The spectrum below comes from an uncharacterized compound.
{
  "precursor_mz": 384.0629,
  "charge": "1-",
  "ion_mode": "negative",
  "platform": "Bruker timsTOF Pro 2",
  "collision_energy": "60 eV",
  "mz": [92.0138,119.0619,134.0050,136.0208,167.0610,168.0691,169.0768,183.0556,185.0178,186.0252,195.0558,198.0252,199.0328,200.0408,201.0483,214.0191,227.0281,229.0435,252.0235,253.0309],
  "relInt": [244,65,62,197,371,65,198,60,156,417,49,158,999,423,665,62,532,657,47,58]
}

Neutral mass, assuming [M-H]-: 384.0629 + 1.0073 = 385.0702 Da.
Elemental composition C19H13F2N3O2S (+1.4 ppm, RDBE 14), picked from 182 formulas within 10 ppm.
Product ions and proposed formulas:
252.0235 C13H6N3OS-, loss of C6H6F2O
229.0435 C12H9N2OS-, loss of C7H3F2NO
227.0281 C12H7N2OS-, loss of C7H5F2NO
198.0252 C11H6N2S-, loss of C8H6F2NO2
186.0252 C10H6N2S-, loss of C9H6F2NO2
185.0178 C10H5N2S-, loss of C9H7F2NO2
136.0208 C7H3FNO-, loss of C12H9FN2OS
134.0050 C7HFNO-, loss of C12H11FN2OS
Formula C19H13F2N3O2S - structure Cc1nc(-c2ccco2)nc2sc(C(=O)Nc3ccc(F)cc3F)c(C)c12.
